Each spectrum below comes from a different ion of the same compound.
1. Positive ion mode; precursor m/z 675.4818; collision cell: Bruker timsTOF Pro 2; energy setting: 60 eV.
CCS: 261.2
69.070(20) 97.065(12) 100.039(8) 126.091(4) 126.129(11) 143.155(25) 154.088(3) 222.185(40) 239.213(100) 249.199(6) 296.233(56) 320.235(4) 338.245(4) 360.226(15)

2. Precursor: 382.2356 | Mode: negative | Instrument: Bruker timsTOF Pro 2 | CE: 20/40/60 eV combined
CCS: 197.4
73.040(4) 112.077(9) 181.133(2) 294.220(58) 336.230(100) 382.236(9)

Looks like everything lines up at 337.2373 from 675.4818 as [2M+H]+, 337.2374 from 382.2356 as [M+HCOO]- neutral.
Neutral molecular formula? C18H31N3O3. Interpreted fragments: from the [2M+H]+ precursor, 296.233 C16H30N3O2+, 239.213 C14H27N2O+, 222.185 C14H24NO+, 143.155 C8H19N2+, 69.070 C5H9+. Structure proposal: CC(=O)NCC(=O)NCC1CCC(CNC(=O)C2(C)CCC2)CC1.
